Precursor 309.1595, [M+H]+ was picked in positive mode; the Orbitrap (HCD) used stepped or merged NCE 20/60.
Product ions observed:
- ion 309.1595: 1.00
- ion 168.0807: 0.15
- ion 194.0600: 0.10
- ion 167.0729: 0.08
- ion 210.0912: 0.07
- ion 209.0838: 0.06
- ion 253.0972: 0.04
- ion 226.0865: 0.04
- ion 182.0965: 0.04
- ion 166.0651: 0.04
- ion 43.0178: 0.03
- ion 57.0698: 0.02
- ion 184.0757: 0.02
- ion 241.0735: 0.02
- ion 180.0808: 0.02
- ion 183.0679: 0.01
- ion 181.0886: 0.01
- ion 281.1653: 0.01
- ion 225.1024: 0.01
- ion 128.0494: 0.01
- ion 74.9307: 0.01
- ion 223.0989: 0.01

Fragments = 194.0600 C13H8NO+, 168.0807 C12H10N+, 167.0729 C12H9N+
Formula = C19H20N2O2
Smiles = CCCCNC(=O)c1cc(-c2ccc(C)o2)nc2ccccc12
